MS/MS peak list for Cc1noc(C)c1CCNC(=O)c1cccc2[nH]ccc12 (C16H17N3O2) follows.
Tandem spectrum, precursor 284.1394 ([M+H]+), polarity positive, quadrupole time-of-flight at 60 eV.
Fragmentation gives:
strong (>30%): 116.051 [C8H6N+]
medium (5-30%): 82.067 [C5H8N+] 89.040 144.045 [C9H6NO+]
weak (<5%): 91.056 118.066 [C8H8N+]
Collision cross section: 165.5
